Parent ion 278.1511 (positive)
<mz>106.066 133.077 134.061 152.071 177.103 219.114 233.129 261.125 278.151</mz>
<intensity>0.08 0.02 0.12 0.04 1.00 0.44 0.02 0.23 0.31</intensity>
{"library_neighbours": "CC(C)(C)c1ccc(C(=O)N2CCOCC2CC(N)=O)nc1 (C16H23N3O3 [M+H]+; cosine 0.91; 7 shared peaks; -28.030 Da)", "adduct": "[M+H]+", "neutral_mass": "277.1426", "formula": "C14H19N3O3", "neutral_losses": "H3N (ammonia) to 261.125", "rdbe": "7", "smiles": "Cc1cnc(C(=O)N2CCOCC2CC(N)=O)c(C)c1", "name": "2-[4-(3,5-dimethylpyridine-2-carbonyl)morpholin-3-yl]acetamide", "instrument": "Bruker timsTOF Pro 2", "collision_energy": "20 eV"}
